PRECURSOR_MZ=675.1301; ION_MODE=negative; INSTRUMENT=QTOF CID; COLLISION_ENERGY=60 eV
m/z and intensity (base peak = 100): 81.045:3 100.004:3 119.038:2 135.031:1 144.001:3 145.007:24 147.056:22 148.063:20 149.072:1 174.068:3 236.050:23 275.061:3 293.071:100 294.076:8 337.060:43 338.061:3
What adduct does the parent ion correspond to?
[2M-H]-
What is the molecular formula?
C13H14N4O5S
Identify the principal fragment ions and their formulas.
236.050 C10H10N3O2S-, 147.056 C8H7N2O-, 145.007 C4H5N2O2S-
Deduced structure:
Cn1cnc(S(=O)(=O)Nc2ccc(C(=O)NCC(=O)O)cc2)c1
